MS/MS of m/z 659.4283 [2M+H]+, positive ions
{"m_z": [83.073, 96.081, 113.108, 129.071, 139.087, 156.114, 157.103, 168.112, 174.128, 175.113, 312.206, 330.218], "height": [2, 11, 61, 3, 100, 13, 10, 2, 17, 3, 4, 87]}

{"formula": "C19H27N3O2", "fragments": "330.218 C19H28N3O2+; 174.128 C12H16N+; 156.114 C7H14N3O+; 139.087 C7H11N2O+; 113.108 C6H13N2+", "smiles": "CCC1(CNC(=O)N2CC3CCC2CN3)OCCc2ccccc21", "instrument": "Bruker timsTOF Pro 2", "collision_energy": "60 eV", "ccs": "254.1"}
